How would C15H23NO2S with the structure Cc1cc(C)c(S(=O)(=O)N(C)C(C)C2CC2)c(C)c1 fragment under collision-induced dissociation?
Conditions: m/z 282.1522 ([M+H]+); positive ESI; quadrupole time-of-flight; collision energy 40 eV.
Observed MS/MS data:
WEAK (up to 5%): 79.054 [C6H7+],93.072
MEDIUM (5 to 30%): 91.054,117.070 [C9H9+],104.062 [C8H8+],103.054 [C8H7+]
STRONG (over 30%): 119.086 [C9H11+]
